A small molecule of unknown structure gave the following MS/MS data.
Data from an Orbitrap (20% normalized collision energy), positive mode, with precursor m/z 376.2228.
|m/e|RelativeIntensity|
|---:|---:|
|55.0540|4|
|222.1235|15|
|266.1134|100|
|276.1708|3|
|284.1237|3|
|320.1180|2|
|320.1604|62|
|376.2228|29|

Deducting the [M+H]+ adduct from the precursor gives 376.2228 - 1.0073 = 375.2155 Da.
Tolerance 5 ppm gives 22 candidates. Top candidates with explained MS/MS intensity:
C18H31F2N3OS -0.2 ppm, 88%
C10H27F2N9O4 +0.3 ppm, 97%
C20H29N3O4 -0.8 ppm, 97%
C11H31FN7O4P -1.0 ppm, 89%
C20H35ClFNS -2.0 ppm, 89%
Rather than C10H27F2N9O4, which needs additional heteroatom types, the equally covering C20H29N3O4 is selected (-0.8 ppm, RDBE 8).
Explaining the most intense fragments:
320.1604 C16H22N3O4+, loss of butene (C4H8)
266.1134 C12H16N3O4+, loss of C8H14
222.1235 C11H16N3O2+, loss of C9H14O2
55.0540 C4H7+, loss of C16H23N3O4
Fragment-to-structure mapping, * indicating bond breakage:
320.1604 *Oc1cc(C(=O)N2CCN(C(=O)OC(C)(C)C)CC2C)ccn1
266.1134 *OC(=O)N1CCN(C(=O)c2ccnc(O*)c2)C(C)C1
222.1235 *Oc1cc(C(=O)N2CCN(*)CC2C)ccn1
55.0540 *CC1CC1
Note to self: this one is CC1CN(C(=O)OC(C)(C)C)CCN1C(=O)c1ccnc(OCC2CC2)c1, C20H29N3O4.
